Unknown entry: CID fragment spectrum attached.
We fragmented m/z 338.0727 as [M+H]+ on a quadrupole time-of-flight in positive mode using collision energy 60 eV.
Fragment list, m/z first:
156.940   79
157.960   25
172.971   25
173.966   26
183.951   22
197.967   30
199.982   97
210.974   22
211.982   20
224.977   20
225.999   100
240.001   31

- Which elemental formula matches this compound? C12H16BrN7
- Which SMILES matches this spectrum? n1cc(Br)cnc1N1CCN(Cc2n[nH]c(C)n2)CC1
